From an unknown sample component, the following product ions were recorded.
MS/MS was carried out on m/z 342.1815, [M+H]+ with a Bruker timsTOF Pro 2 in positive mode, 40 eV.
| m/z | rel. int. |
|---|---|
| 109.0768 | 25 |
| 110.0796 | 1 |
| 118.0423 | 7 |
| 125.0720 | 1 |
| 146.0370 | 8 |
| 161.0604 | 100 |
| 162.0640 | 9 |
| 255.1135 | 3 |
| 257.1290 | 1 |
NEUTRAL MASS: 341.1739
PRECURSOR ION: C19H24N3O3+
FRAGMENTS: 161.0604 C10H9O2+; 109.0768 C6H9N2+
FORMULA: C19H23N3O3
RDBE: 10
GROUPS: methoxy, secondary amine, benzene ring, furan, pyrazole
SMILES: COc1ccc2oc(CNC3CCOC3c3cnn(C)c3C)cc2c1
